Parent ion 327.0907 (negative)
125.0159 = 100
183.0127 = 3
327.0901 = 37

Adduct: [M-H]-
Formula: C18H17ClN2O2
Fragments: 125.0159 C7H6Cl-
Groups: amide, lactam, benzene ring, aryl chloride
Smiles: CN1C(=O)CCc2cc(NC(=O)Cc3ccc(Cl)cc3)ccc21
Name: 2-(4-chlorophenyl)-N-(1-methyl-2-oxo-1,2,3,4-tetrahydroquinolin-6-yl)acetamide
Instrument: Bruker timsTOF Pro 2
Collision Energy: stepped 20/40/60 eV
Ccs: 208.2
